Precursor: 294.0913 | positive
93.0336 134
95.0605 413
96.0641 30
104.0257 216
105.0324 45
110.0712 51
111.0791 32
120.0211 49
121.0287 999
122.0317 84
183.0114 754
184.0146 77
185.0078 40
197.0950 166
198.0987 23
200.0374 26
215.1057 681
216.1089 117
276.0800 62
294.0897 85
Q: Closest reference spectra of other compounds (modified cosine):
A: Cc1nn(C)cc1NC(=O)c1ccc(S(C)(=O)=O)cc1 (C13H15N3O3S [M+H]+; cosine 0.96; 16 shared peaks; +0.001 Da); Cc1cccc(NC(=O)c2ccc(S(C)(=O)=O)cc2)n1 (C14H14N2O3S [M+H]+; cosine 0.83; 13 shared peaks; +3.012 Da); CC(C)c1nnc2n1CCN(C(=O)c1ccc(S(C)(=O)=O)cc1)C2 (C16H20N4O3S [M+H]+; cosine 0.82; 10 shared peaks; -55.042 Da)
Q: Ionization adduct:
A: [M+H]+
Q: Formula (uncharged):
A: C13H15N3O3S
Q: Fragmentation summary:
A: 215.1057 C12H13N3O+; 183.0114 C8H7O3S+; 95.0605 C5H7N2+
Q: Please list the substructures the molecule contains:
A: amide; sulfone; benzene ring; pyrazole
Q: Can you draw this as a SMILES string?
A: Cc1n[nH]c(C)c1NC(=O)c1ccc(S(C)(=O)=O)cc1
Q: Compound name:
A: N-(3,5-dimethyl-1H-pyrazol-4-yl)-4-methanesulfonylbenzamide
Q: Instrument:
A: Bruker timsTOF Pro 2
Q: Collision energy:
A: 40 eV
Q: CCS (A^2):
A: 181.7
